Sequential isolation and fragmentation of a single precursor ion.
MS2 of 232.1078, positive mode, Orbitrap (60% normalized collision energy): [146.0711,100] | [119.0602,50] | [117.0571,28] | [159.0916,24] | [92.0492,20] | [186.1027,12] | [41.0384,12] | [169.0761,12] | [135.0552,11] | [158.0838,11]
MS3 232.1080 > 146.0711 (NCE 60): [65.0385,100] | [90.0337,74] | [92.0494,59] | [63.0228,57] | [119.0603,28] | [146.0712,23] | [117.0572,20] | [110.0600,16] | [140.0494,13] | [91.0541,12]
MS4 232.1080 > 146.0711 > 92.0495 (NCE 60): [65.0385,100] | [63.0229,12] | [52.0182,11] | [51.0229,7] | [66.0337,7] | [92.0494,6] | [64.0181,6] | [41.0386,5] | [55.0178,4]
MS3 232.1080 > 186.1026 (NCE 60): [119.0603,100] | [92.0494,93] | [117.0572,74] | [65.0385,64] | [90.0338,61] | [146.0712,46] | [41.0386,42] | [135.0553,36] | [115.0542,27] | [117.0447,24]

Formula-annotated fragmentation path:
C12H14N3O2+ -(C4H6O2)-> C8H8N3+ -(C2H2N2)-> C6H6N+
C12H14N3O2+ -(CH2O2)-> C11H12N3+
1. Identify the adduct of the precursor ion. [M+H]+
2. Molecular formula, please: C12H13N3O2
3. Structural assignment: Cc1cnc2c(c1)c(C1CC1)nn2CC(=O)O
